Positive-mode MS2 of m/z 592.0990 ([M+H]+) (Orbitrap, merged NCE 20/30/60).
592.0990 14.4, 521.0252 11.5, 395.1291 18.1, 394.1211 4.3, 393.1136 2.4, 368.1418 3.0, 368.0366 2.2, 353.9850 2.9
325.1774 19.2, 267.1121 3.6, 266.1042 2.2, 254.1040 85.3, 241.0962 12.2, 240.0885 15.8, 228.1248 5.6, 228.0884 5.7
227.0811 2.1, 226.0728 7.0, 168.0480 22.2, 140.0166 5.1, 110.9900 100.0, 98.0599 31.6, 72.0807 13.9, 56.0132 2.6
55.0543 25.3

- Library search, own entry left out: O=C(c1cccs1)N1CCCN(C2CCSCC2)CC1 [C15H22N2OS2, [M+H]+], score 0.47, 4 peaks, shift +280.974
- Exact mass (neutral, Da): 591.0913
- Give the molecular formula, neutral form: C23H26IN7O2S
- Annotated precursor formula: C23H27IN7O2S+
- Enter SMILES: O=C(NCCCNc1nc(Nc2cccc(NC(=O)N3CCCC3)c2)ncc1I)c1cccs1
